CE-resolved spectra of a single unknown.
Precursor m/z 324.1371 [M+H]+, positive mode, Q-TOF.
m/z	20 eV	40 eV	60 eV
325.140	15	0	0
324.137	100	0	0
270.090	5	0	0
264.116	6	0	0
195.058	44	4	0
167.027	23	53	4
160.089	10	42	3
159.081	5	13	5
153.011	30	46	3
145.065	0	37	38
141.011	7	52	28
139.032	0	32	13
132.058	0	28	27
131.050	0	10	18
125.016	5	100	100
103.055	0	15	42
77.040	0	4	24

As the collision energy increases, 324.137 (C17H23ClNO3+) gives way to 125.016 (C7H6Cl+) as the dominant ion.
{"formula": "C17H22ClNO3", "smiles": "O=C(O)CC1CCCN1Cc1cc(Cl)ccc1OCC1CC1"}
